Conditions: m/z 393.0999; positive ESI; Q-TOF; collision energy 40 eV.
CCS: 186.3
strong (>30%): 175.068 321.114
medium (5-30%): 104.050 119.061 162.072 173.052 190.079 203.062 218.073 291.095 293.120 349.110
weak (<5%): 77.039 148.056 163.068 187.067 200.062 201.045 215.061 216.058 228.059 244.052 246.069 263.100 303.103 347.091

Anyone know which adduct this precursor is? [M+H]+
Determine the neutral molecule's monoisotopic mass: 392.0921
Precursor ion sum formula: C20H14FN4O4+
Annotate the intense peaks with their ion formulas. 349.110 C19H14FN4O2+, 321.114 C18H14FN4O+, 293.120 C17H14FN4+, 162.072 C10H9FN+
What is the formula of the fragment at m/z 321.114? C18H14FN4O+
What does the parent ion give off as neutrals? CO2 (carbon dioxide) to 349.110
Can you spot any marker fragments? 77.039 = phenyl
Formula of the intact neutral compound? C20H13FN4O4
Hydrogen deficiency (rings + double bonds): 16
Substructures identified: carboxylic acid, lactam, benzene ring, aryl fluoride
Report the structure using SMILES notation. c1ccccc1-c1nn2c(nc1=O)-c1ccc(F)cc1N1C(=O)CCC12C(=O)O
